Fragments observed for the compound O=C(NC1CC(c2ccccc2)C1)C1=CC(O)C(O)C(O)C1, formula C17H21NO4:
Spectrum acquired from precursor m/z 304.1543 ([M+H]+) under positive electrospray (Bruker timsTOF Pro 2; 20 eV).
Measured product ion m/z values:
strong (>30%): 131.086 286.145 304.155
medium (5-30%): 139.040 138.055 268.134 156.066
weak (<5%): 146.097 91.054 129.071 95.050
